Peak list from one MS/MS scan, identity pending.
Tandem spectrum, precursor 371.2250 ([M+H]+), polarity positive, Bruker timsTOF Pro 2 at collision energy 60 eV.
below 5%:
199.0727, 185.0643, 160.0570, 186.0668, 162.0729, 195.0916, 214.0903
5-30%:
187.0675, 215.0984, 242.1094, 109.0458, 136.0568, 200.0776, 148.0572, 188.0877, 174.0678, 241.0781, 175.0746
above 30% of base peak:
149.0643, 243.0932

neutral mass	370.2169
precursor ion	C21H28FN4O+
fragments	243.0932 C14H12FN2O+, 215.0984 C13H12FN2+, 187.0675 C11H8FN2+
diagnostic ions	109.0458 = fluorobenzyl
formula	C21H27FN4O
rdbe	10
groups	amide; tertiary amine; benzene ring; piperazine; pyrazole; aryl fluoride
smiles	CCN1CCN(C(=O)c2nn(-c3cc(C)ccc3F)c3c2CCC3)C(C)C1
